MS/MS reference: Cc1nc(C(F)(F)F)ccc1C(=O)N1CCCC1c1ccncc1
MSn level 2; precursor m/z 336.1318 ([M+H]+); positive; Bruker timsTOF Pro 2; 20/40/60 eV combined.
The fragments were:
80.0495 | 25
94.0651 | 4
110.0402 | 5
140.0309 | 9
147.0919 | 6
160.0373 | 36
188.0321 | 33
336.1326 | 100
